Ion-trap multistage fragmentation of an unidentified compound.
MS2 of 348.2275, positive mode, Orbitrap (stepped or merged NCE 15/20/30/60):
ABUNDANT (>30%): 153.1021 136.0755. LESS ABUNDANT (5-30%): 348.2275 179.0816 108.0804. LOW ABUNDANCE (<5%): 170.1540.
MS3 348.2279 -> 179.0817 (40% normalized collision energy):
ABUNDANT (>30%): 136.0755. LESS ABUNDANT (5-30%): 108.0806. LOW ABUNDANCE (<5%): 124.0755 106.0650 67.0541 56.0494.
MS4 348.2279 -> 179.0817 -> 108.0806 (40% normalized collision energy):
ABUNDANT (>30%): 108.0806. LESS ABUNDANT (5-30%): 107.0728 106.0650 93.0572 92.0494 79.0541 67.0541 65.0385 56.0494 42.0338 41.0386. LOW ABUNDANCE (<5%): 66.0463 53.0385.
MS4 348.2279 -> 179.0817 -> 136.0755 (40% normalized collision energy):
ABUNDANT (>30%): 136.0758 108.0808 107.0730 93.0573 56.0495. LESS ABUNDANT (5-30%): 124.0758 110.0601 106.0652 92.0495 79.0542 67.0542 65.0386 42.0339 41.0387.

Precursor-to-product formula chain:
C19H30N3O3+ -(C10H19NO)-> C9H11N2O2+ -(C2HNO2)-> C7H10N+
C19H30N3O3+ -(C10H19NO)-> C9H11N2O2+ -(CHNO)-> C8H10NO+
{"adduct": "[M+H]+", "formula": "C19H29N3O3", "smiles": "Cc1ccc(CNC(=O)NC2CCC3(CCOCC3)CC2)c(=O)n1C"}
